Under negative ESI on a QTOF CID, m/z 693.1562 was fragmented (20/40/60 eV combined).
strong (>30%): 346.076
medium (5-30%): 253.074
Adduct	[2M-H]-
Formula	C17H17NO5S
Fragments	346.076 C17H16NO5S-
Rdbe	10
